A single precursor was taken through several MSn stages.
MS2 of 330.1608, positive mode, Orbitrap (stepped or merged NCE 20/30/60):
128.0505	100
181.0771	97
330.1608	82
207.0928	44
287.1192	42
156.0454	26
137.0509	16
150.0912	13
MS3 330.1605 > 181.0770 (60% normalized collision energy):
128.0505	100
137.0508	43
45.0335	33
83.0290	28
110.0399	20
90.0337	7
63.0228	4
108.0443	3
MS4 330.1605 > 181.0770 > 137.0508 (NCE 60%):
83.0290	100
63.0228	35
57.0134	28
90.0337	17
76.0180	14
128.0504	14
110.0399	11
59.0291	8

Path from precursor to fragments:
C18H21FN3O2+ -(C9H11NO)-> C9H10FN2O+ -(C2H4O)-> C7H6FN2+
Question: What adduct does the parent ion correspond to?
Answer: [M+H]+
Question: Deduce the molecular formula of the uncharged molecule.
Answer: C18H20FN3O2
Question: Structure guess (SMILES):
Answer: n1c(C(=O)N2CCN(c3ccccc3OC)CC2)ccc(F)c1C
